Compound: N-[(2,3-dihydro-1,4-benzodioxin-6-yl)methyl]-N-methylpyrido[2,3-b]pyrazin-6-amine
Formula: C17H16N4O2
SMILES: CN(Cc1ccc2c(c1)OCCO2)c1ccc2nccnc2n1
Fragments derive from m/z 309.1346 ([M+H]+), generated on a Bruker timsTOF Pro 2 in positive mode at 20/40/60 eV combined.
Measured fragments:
77.039 [10%], 91.055 [3%], 93.071 [2%], 105.034 [5%], 121.066 [6%], 123.045 [13%], 131.050 [3%], 149.061 [100%], 309.135 [8%]
